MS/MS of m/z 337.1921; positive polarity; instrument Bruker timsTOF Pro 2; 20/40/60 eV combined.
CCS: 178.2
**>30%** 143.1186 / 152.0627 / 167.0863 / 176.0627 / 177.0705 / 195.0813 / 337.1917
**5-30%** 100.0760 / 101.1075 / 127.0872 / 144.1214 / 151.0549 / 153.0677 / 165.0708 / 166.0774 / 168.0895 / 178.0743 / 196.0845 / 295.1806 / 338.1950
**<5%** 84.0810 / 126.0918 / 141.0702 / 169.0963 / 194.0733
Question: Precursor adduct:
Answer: [M+H]+
Question: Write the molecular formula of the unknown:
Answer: C21H24N2O2
Question: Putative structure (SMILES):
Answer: CC(=O)N1CCCN(C(=O)C2CC2c2cccc3ccccc23)CC1
Question: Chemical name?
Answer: 1-{4-[2-(naphthalen-1-yl)cyclopropanecarbonyl]-1,4-diazepan-1-yl}ethan-1-one
